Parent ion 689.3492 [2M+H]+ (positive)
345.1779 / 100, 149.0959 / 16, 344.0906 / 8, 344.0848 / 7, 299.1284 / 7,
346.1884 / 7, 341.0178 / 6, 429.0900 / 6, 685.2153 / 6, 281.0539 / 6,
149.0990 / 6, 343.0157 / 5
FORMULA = C17H23F3N2O2
GROUPS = amide; tertiary amine; benzene ring; pyrrolidine; trifluoromethyl
SMILES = O=C(NCc1ccc(COCC)cc1)C1CN(C)CC1C(F)(F)F
INSTRUMENT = Bruker timsTOF Pro 2
COLLISION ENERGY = stepped 20/40/60 eV
CCS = 241.0
